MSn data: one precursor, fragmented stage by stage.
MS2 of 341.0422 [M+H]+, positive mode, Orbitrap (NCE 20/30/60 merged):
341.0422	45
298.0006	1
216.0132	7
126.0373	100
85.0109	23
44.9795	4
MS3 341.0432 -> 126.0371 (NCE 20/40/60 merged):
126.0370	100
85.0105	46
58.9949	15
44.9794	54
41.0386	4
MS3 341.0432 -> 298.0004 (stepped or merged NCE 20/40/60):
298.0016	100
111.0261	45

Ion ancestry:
C13H18BrN4S+ -(C7H10BrN3)-> C6H8NS+
C13H18BrN4S+ -(C2H5N)-> C11H13BrN3S+
formula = C13H17BrN4S
smiles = Cc1nc(C)c(CN2CC(Cn3cc(Br)cn3)C2)s1
